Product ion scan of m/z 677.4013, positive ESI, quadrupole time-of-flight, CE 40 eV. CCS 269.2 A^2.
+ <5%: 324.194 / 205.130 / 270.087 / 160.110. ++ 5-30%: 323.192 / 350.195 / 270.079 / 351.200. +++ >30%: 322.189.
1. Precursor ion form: [2M+Na]+
2. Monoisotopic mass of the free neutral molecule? 327.2059
3. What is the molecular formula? C18H25N5O
4. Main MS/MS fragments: 350.195 C18H25N5NaO+
5. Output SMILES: Cc1ccccc1-c1nnn(CC(=O)NC2CCCC(C)C2C)n1
